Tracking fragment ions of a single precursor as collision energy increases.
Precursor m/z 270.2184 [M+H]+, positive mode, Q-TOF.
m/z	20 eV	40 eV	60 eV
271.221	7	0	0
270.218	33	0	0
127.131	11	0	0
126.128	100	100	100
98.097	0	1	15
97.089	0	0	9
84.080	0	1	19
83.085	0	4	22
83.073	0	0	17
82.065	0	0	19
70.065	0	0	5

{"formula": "C14H27N3O2", "smiles": "CCC1CCCN(CC(=O)N(CC)CC(=O)NC)C1"}
